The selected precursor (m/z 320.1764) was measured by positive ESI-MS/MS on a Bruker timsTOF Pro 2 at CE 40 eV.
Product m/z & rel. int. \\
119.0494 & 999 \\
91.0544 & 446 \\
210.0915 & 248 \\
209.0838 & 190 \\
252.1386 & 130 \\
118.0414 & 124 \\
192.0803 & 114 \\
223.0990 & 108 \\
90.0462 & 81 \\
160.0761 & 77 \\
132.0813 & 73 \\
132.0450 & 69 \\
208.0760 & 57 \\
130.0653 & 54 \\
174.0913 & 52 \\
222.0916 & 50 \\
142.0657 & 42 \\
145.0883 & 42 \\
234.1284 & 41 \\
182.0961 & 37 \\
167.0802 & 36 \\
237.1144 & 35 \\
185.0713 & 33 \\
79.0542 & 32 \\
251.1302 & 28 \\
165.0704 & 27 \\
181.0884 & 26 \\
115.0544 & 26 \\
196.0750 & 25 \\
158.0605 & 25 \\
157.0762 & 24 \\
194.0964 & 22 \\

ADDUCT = [M+H]+
FORMULA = C20H21N3O
SMILES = CCCc1ccccc1NC(=O)c1cccc(Cn2ccnc2)c1
